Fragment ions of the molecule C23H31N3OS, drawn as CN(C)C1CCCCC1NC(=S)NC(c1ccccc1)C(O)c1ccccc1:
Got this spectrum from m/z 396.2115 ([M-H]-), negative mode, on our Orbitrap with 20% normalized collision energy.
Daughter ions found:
194.097   7% (C14H12N-) | 290.169   100% (C16H24N3S-) | 328.117   5%
